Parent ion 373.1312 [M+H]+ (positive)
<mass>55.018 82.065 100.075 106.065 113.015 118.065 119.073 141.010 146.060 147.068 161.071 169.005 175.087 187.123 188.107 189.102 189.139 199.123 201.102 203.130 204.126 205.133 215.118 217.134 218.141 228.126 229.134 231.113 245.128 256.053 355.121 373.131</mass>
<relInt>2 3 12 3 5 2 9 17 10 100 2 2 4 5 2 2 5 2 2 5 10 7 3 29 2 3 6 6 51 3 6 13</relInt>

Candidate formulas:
C20H21ClN2O3 (-0.4 ppm), C8H21ClF4N8S (+1.3 ppm), C12H19F3N4O6 (-4.7 ppm); 53 CHNOPSFCl formulas within 5 ppm
Deduce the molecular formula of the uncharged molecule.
C20H21ClN2O3
Annotated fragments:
245.128 C14H17N2O2+; 217.134 C13H17N2O+; 205.133 C12H17N2O+; 204.126 C12H16N2O+; 146.060 C9H8NO+; 141.010 C7H6ClO+; 119.073 C8H9N+; 100.075 C5H10NO+
Report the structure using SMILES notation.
Cc1ccc(NC(=O)COc2ccc(Cl)cc2)cc1N1CCCCC1=O
Instrument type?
Orbitrap ID-X
Energy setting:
NCE 45%
